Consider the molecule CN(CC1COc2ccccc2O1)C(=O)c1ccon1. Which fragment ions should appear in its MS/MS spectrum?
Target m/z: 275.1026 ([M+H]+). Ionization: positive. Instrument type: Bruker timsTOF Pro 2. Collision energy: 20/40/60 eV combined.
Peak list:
77.039	29	C6H5+
91.054	21	C7H7+
96.008	48	C4H2NO2+
103.054	24	C8H7+
121.029	42	C7H5O2+
139.051	36	C6H7N2O2+
149.060	32	C9H9O2+
275.103	100	C14H15N2O4+
